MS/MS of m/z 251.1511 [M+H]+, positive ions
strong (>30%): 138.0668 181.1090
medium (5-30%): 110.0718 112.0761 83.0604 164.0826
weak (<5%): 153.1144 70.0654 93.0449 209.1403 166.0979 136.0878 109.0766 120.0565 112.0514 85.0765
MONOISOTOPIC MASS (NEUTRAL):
250.1430
Possible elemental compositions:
C10H23N2O3P (-3.2 ppm), C12H18N4O2 (+3.4 ppm), C12H26OS2 (+5.3 ppm), C11H22O6 (+8.7 ppm); 7 CHNOPSFCl formulas within 10 ppm
State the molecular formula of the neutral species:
C12H18N4O2
Which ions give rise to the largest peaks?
181.1090 C8H13N4O+, 138.0668 C6H8N3O+, 110.0718 C5H8N3+
Total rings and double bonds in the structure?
6
Substructures:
amide; piperazine
What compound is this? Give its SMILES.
CCOc1cncc(N2CCN(C(C)=O)CC2)n1
Instrument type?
Bruker timsTOF Pro 2
Collision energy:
40 eV
Collision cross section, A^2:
162.0
